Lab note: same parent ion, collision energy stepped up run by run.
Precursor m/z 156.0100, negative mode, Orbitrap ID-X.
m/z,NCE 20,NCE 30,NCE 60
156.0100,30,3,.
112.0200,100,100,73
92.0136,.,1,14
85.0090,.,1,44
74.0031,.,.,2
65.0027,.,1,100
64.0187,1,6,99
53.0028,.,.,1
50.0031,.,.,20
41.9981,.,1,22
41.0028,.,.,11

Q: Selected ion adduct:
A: [M-H]-
Q: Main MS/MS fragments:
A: 112.0200 C5H3FNO-; 92.0136 C5H2NO-; 64.0187 C4H2N-; 41.9981 CNO-
Q: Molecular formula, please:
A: C6H4FNO3
Q: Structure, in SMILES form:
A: c1c(F)c[nH]c(=O)c1C(=O)O
Q: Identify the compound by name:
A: 5-FLUORO-2-HYDROXYNICOTINIC ACID
